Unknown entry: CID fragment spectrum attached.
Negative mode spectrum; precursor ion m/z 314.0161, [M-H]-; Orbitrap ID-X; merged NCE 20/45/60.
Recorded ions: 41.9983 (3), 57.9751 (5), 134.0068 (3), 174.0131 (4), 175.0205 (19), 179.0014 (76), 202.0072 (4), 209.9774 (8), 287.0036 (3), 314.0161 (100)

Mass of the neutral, [M-H]- basis: 314.0161 + 1.0073 = 315.0234 Da
The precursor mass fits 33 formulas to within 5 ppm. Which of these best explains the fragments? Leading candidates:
C15H10ClN3OS +0.2 ppm, 100%
C7H12Cl2FN7S -0.7 ppm, 98%
C14H10N3O2PS +0.8 ppm, 100%
Fragment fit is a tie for C15H10ClN3OS and C14H10N3O2PS. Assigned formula C15H10ClN3OS (+0.2 ppm, RDBE 12).
What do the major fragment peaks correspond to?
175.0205 C8H5N3S-, loss of C7H4ClO
174.0131 C8H4N3S-, loss of C7H5ClO
Substructures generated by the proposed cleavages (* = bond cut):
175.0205 *Nc1nc(-c2ccncc2)cs1
174.0131 *Nc1nc(-c2ccncc2)cs1
Candidate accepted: O=C(Nc1nc(-c2ccncc2)cs1)c1cccc(Cl)c1, C15H10ClN3OS.
